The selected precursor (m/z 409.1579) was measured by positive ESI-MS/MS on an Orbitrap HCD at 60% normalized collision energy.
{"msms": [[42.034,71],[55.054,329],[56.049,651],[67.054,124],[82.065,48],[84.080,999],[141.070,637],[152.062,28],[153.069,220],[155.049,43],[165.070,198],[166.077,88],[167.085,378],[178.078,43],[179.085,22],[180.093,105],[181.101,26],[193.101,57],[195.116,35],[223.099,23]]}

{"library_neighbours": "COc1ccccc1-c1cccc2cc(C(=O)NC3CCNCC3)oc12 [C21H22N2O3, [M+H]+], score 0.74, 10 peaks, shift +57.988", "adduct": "[M+H]+", "candidate_formulas": "C23H24N2O3S (-0.3 ppm), C18H27F2O6P (-1.7 ppm), C13H25ClF4N6S (+4.9 ppm); 82 CHNOPSFCl formulas within 5 ppm", "formula": "C23H24N2O3S", "fragments": "193.101 C15H13+; 167.085 C13H11+; 165.070 C13H9+; 84.080 C5H10N+; 67.054 C5H7+; 56.049 C3H6N+; 55.054 C4H7+; 42.034 C2H4N+", "diagnostic_ions": "84.080 = tetrahydropyridinium (piperidine type)", "smiles": "CS(=O)(=O)c1cccc(NC(=O)N2CCC(c3cccc4ccccc34)CC2)c1"}
